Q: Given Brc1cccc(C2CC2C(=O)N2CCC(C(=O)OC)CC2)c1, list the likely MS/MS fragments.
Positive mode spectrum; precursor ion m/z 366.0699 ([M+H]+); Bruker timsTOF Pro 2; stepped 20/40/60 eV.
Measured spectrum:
(84.0809 6) [C5H10N+] (112.0762 15) [C6H10NO+] (115.0547 19) [C9H7+] (116.0625 32) [C9H8+]
(142.0866 4) [C7H12NO2+] (144.0576 100) [C10H8O+] (144.1026 51) [C7H14NO2+] (170.0819 2) [C8H12NO3+]
(222.9756 3) [C10H8BrO+] (366.0707 16) [C17H21BrNO3+]
CCS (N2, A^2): 180.2
